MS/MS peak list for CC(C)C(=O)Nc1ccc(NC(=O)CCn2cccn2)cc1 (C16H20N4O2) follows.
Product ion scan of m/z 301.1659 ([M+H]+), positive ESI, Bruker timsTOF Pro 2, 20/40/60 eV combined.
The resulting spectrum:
m/z       height    assignment
-----------------------------
69.0452   8         C3H5N2+
92.0497   3         C6H6N+
107.0608  4         C6H7N2+
108.0683  5         C6H8N2+
109.0762  7         C6H9N2+
121.0765  6         C7H9N2+
123.0558  66        C6H7N2O+
145.0766  7         C9H9N2+
163.0875  21        C9H11N2O+
215.1186  10        C13H15N2O+
233.1293  100       C13H17N2O2+
301.1655  7         C16H21N4O2+
